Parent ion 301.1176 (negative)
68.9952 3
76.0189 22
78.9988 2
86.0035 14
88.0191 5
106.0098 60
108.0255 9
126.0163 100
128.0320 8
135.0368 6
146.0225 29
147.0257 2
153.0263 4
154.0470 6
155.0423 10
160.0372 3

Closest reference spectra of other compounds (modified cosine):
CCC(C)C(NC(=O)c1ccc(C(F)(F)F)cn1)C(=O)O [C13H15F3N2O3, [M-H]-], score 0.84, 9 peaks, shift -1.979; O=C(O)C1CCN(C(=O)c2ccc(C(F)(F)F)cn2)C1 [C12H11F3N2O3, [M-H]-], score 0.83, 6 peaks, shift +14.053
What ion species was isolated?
[M-H]-
Which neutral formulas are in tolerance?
C9H23FN4O2S2 (+0.8 ppm), C10H23ClN2O6 (+1.4 ppm), C14H17F3N2O2 (+2.2 ppm), C11H19ClN6O2 (-3.1 ppm), C13H22ClF3O2 (-3.9 ppm); 38 CHNOPSFCl formulas within 10 ppm
Provide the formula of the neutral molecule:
C14H17F3N2O2
Q: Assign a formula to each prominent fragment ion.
146.0225 C6H3F3N-, 126.0163 C6H2F2N-, 106.0098 C6HFN-
What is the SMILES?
O=C(CC1(O)CCCC1)NCc1cccc(C(F)(F)F)n1
MS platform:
Bruker timsTOF Pro 2
Collision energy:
60 eV
Collision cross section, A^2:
169.9
